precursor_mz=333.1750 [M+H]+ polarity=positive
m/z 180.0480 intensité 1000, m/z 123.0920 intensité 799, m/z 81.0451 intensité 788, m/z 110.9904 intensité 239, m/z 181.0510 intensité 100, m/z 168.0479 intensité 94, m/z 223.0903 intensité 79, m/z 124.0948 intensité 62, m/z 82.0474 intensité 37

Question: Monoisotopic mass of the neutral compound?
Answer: 332.1671
Question: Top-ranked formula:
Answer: C17H24N4OS
Question: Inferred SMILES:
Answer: CC(C)n1ccnc1CN1CCCN(C(=O)c2ccsc2)CC1
Question: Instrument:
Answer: Bruker timsTOF Pro 2
Question: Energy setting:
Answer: 40 eV
Question: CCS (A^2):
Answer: 178.9
